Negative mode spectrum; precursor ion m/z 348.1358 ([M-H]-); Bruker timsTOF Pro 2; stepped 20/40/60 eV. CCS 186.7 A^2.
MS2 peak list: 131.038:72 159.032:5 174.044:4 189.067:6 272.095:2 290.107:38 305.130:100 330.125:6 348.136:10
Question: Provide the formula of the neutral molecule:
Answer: C20H19N3O3
Question: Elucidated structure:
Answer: COc1ccc2cc(C(=O)N3CCc4ccccc4C3C(N)=O)[nH]c2c1
Question: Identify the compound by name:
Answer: 2-(6-methoxy-1H-indole-2-carbonyl)-1,2,3,4-tetrahydroisoquinoline-1-carboxamide
